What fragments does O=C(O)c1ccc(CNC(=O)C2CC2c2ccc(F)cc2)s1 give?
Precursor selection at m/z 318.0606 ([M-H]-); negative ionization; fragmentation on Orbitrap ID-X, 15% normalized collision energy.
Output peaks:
# TALL (>30%)
274.070 [C15H13FNOS-]
# MEDIUM (5-30%)
178.067, 306.060 [C15H13FNO3S-]
# SHORT (<5%)
318.060 [C16H13FNO3S-]
